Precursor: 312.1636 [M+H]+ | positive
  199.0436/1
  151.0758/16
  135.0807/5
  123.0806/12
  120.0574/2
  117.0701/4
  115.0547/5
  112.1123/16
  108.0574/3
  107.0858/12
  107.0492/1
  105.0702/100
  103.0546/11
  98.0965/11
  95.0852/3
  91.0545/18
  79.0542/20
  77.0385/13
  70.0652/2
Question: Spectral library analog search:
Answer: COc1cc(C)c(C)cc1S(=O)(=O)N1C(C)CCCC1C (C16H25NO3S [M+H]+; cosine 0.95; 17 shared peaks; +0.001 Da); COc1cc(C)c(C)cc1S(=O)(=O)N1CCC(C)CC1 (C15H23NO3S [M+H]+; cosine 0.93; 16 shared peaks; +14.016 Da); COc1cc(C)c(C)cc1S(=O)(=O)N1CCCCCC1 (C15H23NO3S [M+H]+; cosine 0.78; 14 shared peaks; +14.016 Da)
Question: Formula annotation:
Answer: C16H25NO3S
Question: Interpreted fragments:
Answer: 105.0702 C8H9+, 91.0545 C7H7+, 79.0542 C6H7+
Question: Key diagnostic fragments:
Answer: 77.0385 = phenyl
Question: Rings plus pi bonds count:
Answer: 5
Question: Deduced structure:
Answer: c1(C)cc(C)c(S(=O)(=O)N2CC(C)CC(C)C2)c(OC)c1
Question: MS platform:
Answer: Bruker timsTOF Pro 2
Question: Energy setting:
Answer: 40 eV
Question: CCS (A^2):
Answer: 167.6
